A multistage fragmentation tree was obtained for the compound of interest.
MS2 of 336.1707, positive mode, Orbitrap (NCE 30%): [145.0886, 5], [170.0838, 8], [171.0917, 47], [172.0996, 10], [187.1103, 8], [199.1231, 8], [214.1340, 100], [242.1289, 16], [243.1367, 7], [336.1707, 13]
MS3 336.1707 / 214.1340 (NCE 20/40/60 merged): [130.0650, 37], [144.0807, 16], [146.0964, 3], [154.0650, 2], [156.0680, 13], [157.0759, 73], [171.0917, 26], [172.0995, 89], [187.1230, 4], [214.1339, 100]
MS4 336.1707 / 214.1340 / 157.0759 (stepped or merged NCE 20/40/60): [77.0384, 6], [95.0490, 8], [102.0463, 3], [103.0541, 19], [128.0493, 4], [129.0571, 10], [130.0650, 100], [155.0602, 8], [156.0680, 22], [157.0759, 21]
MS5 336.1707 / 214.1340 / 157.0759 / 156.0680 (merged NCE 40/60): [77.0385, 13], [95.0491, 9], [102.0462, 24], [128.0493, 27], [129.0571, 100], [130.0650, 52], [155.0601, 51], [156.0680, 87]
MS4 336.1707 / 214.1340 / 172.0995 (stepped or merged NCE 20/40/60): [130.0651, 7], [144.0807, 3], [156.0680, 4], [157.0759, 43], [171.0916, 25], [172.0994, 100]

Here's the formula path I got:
C20H22N3O2+, minus C7H6O2 gives C13H16N3+, minus C3H7N gives C10H9N2+, minus H gives C10H8N2+
C20H22N3O2+, minus C7H6O2 gives C13H16N3+, minus C2H4N gives C11H12N2+
Q: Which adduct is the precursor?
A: [M+H]+
Q: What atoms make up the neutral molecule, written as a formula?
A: C20H21N3O2
Q: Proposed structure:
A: Cc1c(C=NNC(=O)C(C)Oc2ccccc2)c2ccccc2n1C
